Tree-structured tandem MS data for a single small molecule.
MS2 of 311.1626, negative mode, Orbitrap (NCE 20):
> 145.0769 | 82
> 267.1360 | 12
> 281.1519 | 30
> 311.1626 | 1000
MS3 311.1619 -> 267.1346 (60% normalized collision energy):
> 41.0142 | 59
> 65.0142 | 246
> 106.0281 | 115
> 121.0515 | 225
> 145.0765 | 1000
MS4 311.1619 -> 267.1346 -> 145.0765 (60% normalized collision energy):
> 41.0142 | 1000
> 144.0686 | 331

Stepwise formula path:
C16H19N6O- -(C2H4O)-> C14H15N6-
ADDUCT: [M-H]-
FORMULA: C16H20N6O
SMILES: Cc1cc(C)cc(Nc2nc(NCCO)c3cnn(C)c3n2)c1
NAME: 2-((6-((3,5-dimethylphenyl)amino)-1-methyl-1H-pyrazolo[3,4-d]pyrimidin-4-yl)amino)ethanol
